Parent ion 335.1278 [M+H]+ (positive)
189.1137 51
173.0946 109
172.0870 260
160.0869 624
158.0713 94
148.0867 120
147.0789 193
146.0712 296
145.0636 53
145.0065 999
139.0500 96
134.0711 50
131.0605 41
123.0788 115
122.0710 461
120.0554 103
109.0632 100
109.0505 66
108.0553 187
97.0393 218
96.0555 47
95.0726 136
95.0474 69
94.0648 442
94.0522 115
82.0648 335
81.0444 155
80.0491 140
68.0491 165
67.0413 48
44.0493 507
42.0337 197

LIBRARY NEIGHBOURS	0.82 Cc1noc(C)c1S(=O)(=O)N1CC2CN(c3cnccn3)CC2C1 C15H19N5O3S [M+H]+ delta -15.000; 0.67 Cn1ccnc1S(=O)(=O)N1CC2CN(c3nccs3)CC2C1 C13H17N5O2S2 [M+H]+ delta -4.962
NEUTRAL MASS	334.1212
FORMULA	C14H18N6O2S
FRAGMENTS	160.0869 C9H10N3+, 145.0065 C4H5N2O2S+, 44.0493 C2H6N+
SMILES	Cn1cc(S(=O)(=O)N2CC3CN(c4cnccn4)CC3C2)cn1
INSTRUMENT	Orbitrap ID-X
COLLISION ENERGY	60% (normalized)
